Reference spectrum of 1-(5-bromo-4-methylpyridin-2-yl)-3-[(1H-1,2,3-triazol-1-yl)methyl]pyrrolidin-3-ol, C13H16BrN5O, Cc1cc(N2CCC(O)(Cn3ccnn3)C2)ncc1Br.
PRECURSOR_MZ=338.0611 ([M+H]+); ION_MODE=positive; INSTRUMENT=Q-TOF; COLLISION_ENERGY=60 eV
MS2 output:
90.0344:27
91.0423:32
93.0578:11
119.0611:5
142.9497:40
157.9606:5
169.9606:100
171.9763:9
186.9868:6
198.9871:45
210.9870:9
213.0027:10
CCS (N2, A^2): 166.3
